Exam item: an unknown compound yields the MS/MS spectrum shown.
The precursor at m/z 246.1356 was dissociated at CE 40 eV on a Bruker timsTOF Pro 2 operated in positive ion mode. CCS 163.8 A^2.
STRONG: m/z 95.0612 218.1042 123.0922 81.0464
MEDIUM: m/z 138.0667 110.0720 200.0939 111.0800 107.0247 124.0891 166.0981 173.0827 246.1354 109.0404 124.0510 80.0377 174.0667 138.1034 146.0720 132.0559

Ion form [M+H]+; neutral M computed as 246.1356 - 1.0073 = 245.1283.
8 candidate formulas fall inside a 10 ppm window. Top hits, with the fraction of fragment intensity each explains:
C9H16FN5O2 -2.0 ppm, 77%
C12H15N5O +2.7 ppm, 93%
C10H20N3O2P -4.0 ppm, 71%
Final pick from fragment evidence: C12H15N5O, at +2.7 ppm, RDBE 8.
Taking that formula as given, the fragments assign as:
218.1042 C10H12N5O+, loss of ethylene (C2H4)
138.0667 C6H8N3O+, loss of C6H8N2
123.0922 C7H11N2+, loss of C5H5N3O
95.0612 C5H7N2+, loss of C7H9N3O
81.0464 C4H5N2+, loss of C8H11N3O
Pieces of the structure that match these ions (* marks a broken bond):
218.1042 *n1nc(C)c(NC(=O)c2ccnnc2)c1C
138.0667 *C(=O)Nc1c(C)nn(*)c1C
123.0922 *c1c(C)nn(CC)c1C
95.0612 *c1c(C)nn(*)c1C
Final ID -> CCn1nc(C)c(NC(=O)c2ccnnc2)c1C | C12H15N5O
